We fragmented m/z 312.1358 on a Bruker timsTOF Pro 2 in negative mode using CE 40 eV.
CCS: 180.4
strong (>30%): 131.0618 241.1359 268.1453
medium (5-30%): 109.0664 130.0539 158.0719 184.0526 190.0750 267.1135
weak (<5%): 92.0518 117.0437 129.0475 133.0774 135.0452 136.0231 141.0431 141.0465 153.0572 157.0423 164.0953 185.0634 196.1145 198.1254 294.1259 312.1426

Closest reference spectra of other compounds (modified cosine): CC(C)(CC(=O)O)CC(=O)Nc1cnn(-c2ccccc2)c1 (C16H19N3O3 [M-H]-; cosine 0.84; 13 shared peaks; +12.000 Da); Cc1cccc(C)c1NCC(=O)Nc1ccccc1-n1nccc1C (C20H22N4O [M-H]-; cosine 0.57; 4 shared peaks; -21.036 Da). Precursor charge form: [M-H]-. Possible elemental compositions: C17H19N3O3 (+1.4 ppm), C14H26ClF2NS (-3.8 ppm), C13H23F3NO2P (+3.9 ppm), C10H16FN9O2 (+6.3 ppm), C9H24ClN7OS (-6.6 ppm); 35 CHNOPSFCl formulas within 10 ppm. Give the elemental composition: C17H19N3O3. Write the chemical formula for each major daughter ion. 268.1453 C16H18N3O-; 267.1135 C16H15N2O2-; 241.1359 C15H17N2O-; 184.0526 C10H6N3O-; 158.0719 C9H8N3-; 109.0664 C7H9O-. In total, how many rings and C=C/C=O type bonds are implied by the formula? 10. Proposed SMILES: O=C(O)C1CCCC(C(=O)Nc2cnn(-c3ccccc3)c2)C1.
